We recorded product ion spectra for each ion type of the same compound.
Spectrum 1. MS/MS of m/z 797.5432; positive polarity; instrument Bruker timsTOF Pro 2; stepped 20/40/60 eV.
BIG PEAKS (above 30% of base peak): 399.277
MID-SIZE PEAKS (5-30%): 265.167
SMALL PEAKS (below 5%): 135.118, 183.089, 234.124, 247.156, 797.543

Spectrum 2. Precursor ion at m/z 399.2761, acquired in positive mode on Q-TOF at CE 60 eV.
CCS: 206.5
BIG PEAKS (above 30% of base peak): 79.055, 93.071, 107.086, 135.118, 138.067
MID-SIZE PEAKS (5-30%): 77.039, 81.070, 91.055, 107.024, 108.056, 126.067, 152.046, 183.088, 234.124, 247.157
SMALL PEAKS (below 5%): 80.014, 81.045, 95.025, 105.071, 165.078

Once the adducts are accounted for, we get 398.2680 from 797.5432 as [2M+H]+; 398.2688 from 399.2761 as [M+H]+.
Which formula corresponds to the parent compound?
C23H34N4O2
Can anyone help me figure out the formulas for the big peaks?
from the [M+H]+ precursor, 138.067 C6H8N3O+; 135.118 C10H15+; 107.086 C8H11+; 93.071 C7H9+; 79.055 C6H7+
Which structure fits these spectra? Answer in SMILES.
CN(C(=O)c1cnn(CC(=O)NC2CCCCC2)c1)C1C2CC3CC(C2)CC1C3
Record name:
N-(adamantan-2-yl)-1-[(cyclohexylcarbamoyl)methyl]-N-methyl-1H-pyrazole-4-carboxamide
